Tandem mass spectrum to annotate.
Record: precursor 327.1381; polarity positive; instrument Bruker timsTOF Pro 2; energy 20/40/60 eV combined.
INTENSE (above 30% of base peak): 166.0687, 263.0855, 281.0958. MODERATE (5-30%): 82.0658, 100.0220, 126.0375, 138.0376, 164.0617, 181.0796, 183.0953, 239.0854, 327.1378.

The [M+H]+ assignment implies a neutral mass of 327.1381 - 1.0073 = 326.1308 Da.
Exam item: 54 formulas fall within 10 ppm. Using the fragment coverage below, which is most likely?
C15H22N2O4S +2.4 ppm, 100%
C10H23ClN6O2S +5.1 ppm, 77%
C13H19FN6OS -5.2 ppm, 84%
C9H23N6O3PS +5.6 ppm, 100%
Candidate C15H22N2O4S preferred (+2.4 ppm, RDBE 6); candidates such as C9H23N6O3PS achieve the same coverage only with more heteroatom kinds.
The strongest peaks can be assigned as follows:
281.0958 C13H17N2O3S+, loss of ethanol (C2H6O)
263.0855 C13H15N2O2S+, loss of C2H8O2
239.0854 C11H15N2O2S+, loss of C4H8O2
183.0953 C9H15N2S+, loss of C6H8O4
181.0796 C9H13N2S+, loss of C6H10O4
166.0687 C9H12NS+, loss of C6H11NO4
138.0376 C7H8NS+, loss of C8H15NO4
100.0220 C4H6NS+, loss of C11H17NO4
82.0658 C5H8N+, loss of C10H15NO4S
Cleaved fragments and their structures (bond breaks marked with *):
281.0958 *C(=O)CC(O)C(=O)N1CCC(c2nc(C)cs2)CC1
263.0855 *C(=O)CC(*)C(=O)N1CCC(c2nc(C)cs2)CC1
239.0854 *C(O)C(=O)N1CCC(c2nc(C)cs2)CC1
183.0953 *N1CCC(c2nc(C)cs2)CC1
The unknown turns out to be ethyl 3-hydroxy-4-[4-(4-methyl-1,3-thiazol-2-yl)piperidin-1-yl]-4-oxobutanoate; its formula is C15H22N2O4S and its SMILES is CCOC(=O)CC(O)C(=O)N1CCC(c2nc(C)cs2)CC1.
